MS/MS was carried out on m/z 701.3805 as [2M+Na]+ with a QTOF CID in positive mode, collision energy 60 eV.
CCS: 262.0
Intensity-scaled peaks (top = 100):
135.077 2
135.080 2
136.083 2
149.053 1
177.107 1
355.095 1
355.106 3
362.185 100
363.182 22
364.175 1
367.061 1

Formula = C20H25N3O2
Rdbe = 10
Groups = amide; aniline nitrogen; benzene ring
Smiles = CC(=O)Nc1ccc(C)cc1NCC(=O)N(c1ccccc1)C(C)C
